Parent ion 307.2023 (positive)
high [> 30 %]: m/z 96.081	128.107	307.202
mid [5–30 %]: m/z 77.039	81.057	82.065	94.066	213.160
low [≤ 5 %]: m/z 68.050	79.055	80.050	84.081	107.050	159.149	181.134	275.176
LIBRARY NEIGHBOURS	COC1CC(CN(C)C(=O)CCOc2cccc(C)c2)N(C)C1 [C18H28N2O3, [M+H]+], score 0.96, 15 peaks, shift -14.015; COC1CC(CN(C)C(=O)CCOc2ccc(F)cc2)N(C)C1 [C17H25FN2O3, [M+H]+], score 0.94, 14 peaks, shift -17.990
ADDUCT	[M+H]+
CANDIDATE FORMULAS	C14H27FN2O4 (-1.5 ppm), C17H26N2O3 (+2.2 ppm), C15H28F2N2S (+2.9 ppm), C11H27N6O2P (+5.6 ppm), C10H23FN8O2 (+7.3 ppm); 14 CHNOPSFCl formulas within 10 ppm
FORMULA	C17H26N2O3
DIAGNOSTIC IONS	77.039 = phenyl
RDBE	6
SMILES	COC1CC(CN(C)C(=O)CCOc2ccccc2)N(C)C1
INSTRUMENT	Bruker timsTOF Pro 2
COLLISION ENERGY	stepped 20/40/60 eV
CCS	170.8
